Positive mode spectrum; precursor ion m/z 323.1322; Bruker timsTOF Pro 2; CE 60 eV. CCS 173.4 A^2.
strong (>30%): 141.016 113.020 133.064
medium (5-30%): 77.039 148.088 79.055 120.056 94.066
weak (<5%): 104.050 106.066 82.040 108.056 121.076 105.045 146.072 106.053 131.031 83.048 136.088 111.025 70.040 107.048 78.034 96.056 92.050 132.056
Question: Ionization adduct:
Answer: [M+H]+
Question: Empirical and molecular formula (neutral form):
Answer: C15H16F2N4O2
Question: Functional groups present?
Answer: amide; alcohol; benzene ring; aryl fluoride
Question: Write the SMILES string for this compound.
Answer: C1(O)CC(c2nnc[nH]2)CC1CNC(=O)c1cc(F)ccc1F
Question: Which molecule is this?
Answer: 2,5-difluoro-N-{[(1S,2S,4R)-2-hydroxy-4-(4H-1,2,4-triazol-3-yl)cyclopentyl]methyl}benzamide
